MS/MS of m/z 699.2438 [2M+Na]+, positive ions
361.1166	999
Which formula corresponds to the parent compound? C19H18N2O4
Which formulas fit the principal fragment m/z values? 361.1166 C19H18N2NaO4+
Unsaturation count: 12
Instrument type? Bruker timsTOF Pro 2
Collision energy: 20/40/60 eV combined
Collision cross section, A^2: 258.6
